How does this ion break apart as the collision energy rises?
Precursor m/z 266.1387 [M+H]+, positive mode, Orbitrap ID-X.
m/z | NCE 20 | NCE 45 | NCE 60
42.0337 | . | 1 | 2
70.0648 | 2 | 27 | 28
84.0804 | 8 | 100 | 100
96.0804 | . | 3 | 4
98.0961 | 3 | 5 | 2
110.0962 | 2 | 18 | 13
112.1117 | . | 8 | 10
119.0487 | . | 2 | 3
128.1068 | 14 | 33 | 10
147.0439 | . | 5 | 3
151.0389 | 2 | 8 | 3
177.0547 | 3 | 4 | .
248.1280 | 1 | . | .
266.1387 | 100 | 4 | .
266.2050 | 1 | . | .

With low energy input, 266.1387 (C14H20NO4+) is the prominent product ion; with high energy input, 84.0804 (C5H10N+) is.
Major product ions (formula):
128.1068 C7H14NO+, 110.0962 C7H12N+, 84.0804 C5H10N+, 70.0648 C4H8N+
What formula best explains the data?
C14H19NO4
Inferred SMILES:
C(C(O)COc1ccc2c(c1)OCO2)N1CCCC1
